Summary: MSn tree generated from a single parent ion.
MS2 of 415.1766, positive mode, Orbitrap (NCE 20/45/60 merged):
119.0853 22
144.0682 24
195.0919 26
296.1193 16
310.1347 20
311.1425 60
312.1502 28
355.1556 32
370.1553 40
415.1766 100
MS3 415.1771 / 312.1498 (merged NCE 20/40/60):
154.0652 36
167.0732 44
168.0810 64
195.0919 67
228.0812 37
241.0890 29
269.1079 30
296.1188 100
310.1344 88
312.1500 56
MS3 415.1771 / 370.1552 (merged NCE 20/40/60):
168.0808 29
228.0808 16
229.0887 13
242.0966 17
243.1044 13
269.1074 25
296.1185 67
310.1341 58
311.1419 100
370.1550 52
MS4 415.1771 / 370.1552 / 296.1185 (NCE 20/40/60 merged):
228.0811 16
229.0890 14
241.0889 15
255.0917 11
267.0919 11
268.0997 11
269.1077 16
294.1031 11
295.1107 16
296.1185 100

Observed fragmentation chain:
C24H23N4O3+, minus C3H5NO3 gives C21H18N3+
C24H23N4O3+, minus CH3NO gives C23H20N3O2+, minus C3H6O2 gives C20H14N3+
Which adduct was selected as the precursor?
[M+H]+
Formula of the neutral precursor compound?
C24H22N4O3
What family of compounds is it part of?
Organoheterocyclic compounds > Azoles > Imidazoles
Compound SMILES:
Cc1cc(C(N)=O)ccc1-n1c(CCC(=O)O)ccc1-c1ccc(-n2ccnc2)cc1
